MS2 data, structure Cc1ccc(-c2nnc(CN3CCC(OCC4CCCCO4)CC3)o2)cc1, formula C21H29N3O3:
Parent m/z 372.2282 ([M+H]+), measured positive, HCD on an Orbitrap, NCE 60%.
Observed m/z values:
**5-30%** 96.081; 79.054; 55.054; 44.049
**30-100%** 99.080; 98.096; 81.070; 43.018
